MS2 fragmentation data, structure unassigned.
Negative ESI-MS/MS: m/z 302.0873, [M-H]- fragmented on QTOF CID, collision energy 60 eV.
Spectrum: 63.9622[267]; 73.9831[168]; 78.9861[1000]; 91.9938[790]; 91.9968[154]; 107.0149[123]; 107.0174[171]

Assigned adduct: [M-H]-. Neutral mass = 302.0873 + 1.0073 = 303.0946 Da.
Of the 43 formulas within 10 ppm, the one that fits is C13H18FNO4S (+1.7 ppm, RDBE 5).
My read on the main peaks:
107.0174 C3H7O2S-, loss of C10H10FNO2
91.9938 C2H4O2S-, loss of C11H13FNO2
78.9861 CH3O2S-, loss of C12H14FNO2
73.9831 C2H2OS-, loss of C11H15FNO3
63.9622 O2S-, loss of C13H17FNO2
Annotated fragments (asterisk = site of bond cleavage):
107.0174 *C(C)S(C)(=O)=O
78.9861 *S(C)(=O)=O
The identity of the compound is COc1ccc(F)cc1C(C)NC(=O)C(C)S(C)(=O)=O, formula C13H18FNO4S.
